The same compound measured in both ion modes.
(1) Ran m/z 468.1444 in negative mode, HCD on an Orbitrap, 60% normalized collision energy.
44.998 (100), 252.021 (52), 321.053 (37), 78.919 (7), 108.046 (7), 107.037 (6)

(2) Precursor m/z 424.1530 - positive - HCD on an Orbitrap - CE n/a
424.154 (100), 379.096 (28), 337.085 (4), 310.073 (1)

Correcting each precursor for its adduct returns 423.1462 from 468.1444 as [M+HCOO]-, 423.1457 from 424.1530 as [M+H]+.
Question: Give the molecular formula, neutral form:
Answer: C22H22ClN5O2
Question: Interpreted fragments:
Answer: from the [M+HCOO]- precursor, 108.046 C6H6NO-
Question: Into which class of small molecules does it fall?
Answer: Organoheterocyclic compounds > Benzodiazepines > 1,4-benzodiazepines
Question: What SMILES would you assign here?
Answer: CCNC(=O)CC1N=C(c2ccc(Cl)cc2)c2cc(OC)ccc2-n2c(C)nnc21
